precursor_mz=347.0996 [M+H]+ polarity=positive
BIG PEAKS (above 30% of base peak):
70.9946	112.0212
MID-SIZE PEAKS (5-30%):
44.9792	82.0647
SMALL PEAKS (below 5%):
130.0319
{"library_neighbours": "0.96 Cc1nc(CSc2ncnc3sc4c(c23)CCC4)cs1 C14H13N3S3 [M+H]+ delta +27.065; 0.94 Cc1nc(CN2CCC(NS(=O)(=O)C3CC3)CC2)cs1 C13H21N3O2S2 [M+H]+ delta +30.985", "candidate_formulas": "C16H18N4OS2 (+0.3 ppm), C12H21ClF2N2O3S (-1.8 ppm), C13H25ClFO3PS (-3.3 ppm), C10H16Cl2N10 (-3.8 ppm); 52 CHNOPSFCl formulas within 5 ppm", "formula": "C16H18N4OS2", "fragments": "112.0212 C5H6NS+, 82.0647 C5H8N+", "smiles": "c1(C)nc(CN2CCC(c3nnc(-c4ccsc4)o3)CC2)cs1", "instrument": "Orbitrap ID-X", "collision_energy": "60% (normalized)"}
